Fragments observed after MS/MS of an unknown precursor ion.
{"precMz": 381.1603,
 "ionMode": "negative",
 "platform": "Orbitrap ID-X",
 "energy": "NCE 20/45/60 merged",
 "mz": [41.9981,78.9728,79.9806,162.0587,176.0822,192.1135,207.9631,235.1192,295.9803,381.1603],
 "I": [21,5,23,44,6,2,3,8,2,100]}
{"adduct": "[M-H]-", "formula": "C17H26N4O4S", "smiles": "CC(=O)NCC1CCn2ncc(C(=O)NS(=O)(=O)C3CCCCC3)c2C1"}
